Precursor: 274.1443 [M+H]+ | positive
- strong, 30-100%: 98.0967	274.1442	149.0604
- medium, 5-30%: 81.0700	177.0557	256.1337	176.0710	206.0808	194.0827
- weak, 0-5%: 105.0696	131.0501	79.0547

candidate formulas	C16H19NO3 (+1.9 ppm), C10H20N5O2P (+5.7 ppm), C10H21F2NO5 (-6.4 ppm), C11H19F4NO2 (+6.7 ppm); 13 CHNOPSFCl formulas within 10 ppm
formula	C16H19NO3
precursor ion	C16H20NO3+
smiles	O=C(CCc1ccc(C(=O)O)cc1)NCC1CC=CC1
instrument	Bruker timsTOF Pro 2
collision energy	20 eV
ccs	168.4
